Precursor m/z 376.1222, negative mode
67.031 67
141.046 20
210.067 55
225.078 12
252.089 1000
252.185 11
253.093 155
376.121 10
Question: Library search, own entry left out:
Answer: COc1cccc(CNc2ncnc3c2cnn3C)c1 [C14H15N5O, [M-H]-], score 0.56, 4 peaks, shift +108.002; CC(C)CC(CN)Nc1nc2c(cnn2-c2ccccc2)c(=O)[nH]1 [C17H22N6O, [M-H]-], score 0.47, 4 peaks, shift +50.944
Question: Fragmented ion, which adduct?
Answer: [M-H]-
Question: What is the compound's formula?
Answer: C20H16FN5O2
Question: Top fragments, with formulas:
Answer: 252.089 C13H10N5O-
Question: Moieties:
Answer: benzene ring; pyrazole; pyrimidine; aryl fluoride
Question: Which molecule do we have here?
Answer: 6-(6-fluoro-2,3,4,5-tetrahydro-1,4-benzoxazepin-4-yl)-1-phenyl-1H,4H,5H-pyrazolo[3,4-d]pyrimidin-4-one
Question: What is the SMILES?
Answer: O=c1[nH]c(N2CCOc3cccc(F)c3C2)nc2c1cnn2-c1ccccc1
Question: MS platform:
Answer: Bruker timsTOF Pro 2
Question: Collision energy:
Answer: 20/40/60 eV combined
Question: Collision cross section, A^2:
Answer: 186.8
